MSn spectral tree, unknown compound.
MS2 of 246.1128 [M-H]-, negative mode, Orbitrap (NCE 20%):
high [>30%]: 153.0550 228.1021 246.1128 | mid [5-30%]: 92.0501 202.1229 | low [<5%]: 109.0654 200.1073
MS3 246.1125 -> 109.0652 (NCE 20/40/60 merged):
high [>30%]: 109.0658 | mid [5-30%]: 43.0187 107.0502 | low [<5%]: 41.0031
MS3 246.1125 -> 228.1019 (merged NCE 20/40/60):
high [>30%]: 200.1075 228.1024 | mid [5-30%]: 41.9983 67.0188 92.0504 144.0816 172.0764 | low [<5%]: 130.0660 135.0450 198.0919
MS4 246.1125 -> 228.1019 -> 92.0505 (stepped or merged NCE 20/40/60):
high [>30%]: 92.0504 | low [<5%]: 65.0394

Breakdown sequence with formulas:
C14H16NO3- -(C7H7NO2)-> C7H9O-
C14H16NO3- -(H2O)-> C14H14NO2- -(C8H8O2)-> C6H6N-
{"formula": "C14H17NO3", "smiles": "O=C(O)C1CCCCC1C(=O)Nc1ccccc1"}
